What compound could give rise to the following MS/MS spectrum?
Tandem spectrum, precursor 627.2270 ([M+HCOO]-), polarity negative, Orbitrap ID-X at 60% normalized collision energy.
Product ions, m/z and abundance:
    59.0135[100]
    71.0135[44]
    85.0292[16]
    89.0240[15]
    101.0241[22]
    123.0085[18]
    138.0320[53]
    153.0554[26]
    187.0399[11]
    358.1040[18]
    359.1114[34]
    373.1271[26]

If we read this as [M+HCOO]-, the neutral should be 627.2270 - 44.9982 = 582.2288 Da.
How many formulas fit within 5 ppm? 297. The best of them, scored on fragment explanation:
C32H38O8S +0.1 ppm, 100%
C30H32F2N4O6 -0.3 ppm, 100%
C24H34N6O11 +0.4 ppm, 100%
C28H38O13 -4.2 ppm, 100%
Coverage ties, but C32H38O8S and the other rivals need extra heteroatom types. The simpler C28H38O13 is right (-4.2 ppm; RDBE 10).
Explained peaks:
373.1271 C20H21O7-, loss of C9H18O8
359.1114 C19H19O7-, loss of C10H20O8
153.0554 C8H9O3-, loss of C21H30O12
138.0320 C7H6O3-, loss of C22H33O12
101.0241 C4H5O3-, loss of C25H34O12
71.0135 C3H3O2-, loss of C26H36O13
59.0135 C2H3O2-, loss of C27H36O13; acetate or sugar cross-ring ion
Possible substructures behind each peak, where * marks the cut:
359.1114 *c1cc(OC)c(O)c(OC)c1C(c1cc(OC)c(O)c(OC)c1)C(*)CO
153.0554 *c1cc(OC)c(O)c(OC)c1
101.0241 *C(O)C(O)C(*)CO
71.0135 *C(O)C(*)CO
Record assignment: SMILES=COc1cc(C2c3c(cc(OC)c(O)c3OC)CC(COC3OC(CO)C(O)C(O)C3O)C2CO)cc(OC)c1O; formula=C28H38O13
What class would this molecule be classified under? Lignans, neolignans and related compounds / Lignan glycosides
